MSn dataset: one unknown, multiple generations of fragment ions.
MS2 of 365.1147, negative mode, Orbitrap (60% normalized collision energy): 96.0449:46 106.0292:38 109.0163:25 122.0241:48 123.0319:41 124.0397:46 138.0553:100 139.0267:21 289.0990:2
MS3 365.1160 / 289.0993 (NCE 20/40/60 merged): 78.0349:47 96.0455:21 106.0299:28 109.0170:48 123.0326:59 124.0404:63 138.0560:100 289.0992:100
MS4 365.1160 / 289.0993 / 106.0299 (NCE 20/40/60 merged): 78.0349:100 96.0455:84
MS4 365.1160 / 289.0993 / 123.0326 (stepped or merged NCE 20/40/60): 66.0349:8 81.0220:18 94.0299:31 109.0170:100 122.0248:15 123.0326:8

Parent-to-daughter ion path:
C17H18FN2O6-, minus C2H4O3 gives C15H14FN2O3-, minus C9H10FNO2 gives C6H4NO-
C17H18FN2O6-, minus C2H4O3 gives C15H14FN2O3-, minus C9H9FNO gives C6H5NO2-
adduct	[M+HCOO]-
formula	C16H17FN2O4
smiles	COc1cn(CC(=O)NCc2ccc(F)cc2)c(CO)cc1=O
